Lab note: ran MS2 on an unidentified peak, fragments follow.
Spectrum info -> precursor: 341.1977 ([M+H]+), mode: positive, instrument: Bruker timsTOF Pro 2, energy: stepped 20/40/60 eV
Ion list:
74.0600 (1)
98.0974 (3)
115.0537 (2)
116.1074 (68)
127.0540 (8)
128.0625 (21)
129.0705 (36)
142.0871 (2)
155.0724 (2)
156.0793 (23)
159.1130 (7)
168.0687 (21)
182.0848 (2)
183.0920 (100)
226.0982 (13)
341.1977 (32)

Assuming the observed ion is [M+H]+, M is 341.1977 - 1.0073 = 340.1904 Da.
There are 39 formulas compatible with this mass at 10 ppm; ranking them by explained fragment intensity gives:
C19H24N4O2 +1.5 ppm, 93%
C9H22F2N10O2 +2.6 ppm, 92%
C10H26FN8O2P +1.1 ppm, 81%
C11H28N6O4S +3.4 ppm, 81%
C15H20N10 +9.4 ppm, 67%
C19H24N4O2 accounts for the largest share of fragment intensity and is selected (+1.5 ppm, RDBE 10).
Fragment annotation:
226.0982 C13H12N3O+, loss of C6H13NO
183.0920 C12H11N2+, loss of C7H14N2O2
168.0687 C11H8N2+, loss of C8H17N2O2
159.1130 C7H15N2O2+, loss of C12H10N2
116.1074 C6H14NO+, loss of C13H11N3O
98.0974 C6H12N+, loss of C13H13N3O2
Cleaved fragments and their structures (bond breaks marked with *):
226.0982 *C(=O)NC(C)c1ccc(-c2cncnc2)cc1
183.0920 *C(C)c1ccc(-c2cncnc2)cc1
168.0687 *C(*)c1ccc(-c2cncnc2)cc1
159.1130 *NC(=O)N1CCOC(C)C1C
Spectrum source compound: CC(NC(=O)N1CCOC(C)C1C)c1ccc(-c2cncnc2)cc1, C19H24N4O2.
